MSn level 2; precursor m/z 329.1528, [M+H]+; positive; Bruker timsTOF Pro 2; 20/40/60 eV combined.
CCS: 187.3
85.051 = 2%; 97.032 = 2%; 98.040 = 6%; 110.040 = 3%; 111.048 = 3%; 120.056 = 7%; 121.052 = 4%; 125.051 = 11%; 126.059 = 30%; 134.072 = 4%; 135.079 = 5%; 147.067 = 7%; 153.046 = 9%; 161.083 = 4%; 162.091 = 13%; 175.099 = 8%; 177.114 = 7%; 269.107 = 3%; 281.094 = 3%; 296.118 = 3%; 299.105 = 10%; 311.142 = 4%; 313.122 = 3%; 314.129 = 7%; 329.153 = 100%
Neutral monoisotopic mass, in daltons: 328.1448. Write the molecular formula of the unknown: C16H17FN6O. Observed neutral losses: CH3 (a methyl radical) to 314.129, H2O (water) to 311.142. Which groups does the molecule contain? amide, pyridine, pyrimidine, aryl fluoride. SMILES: CC(C)(C)c1cc(C(=O)NCc2ccnc(F)c2)nc2ncnn12.
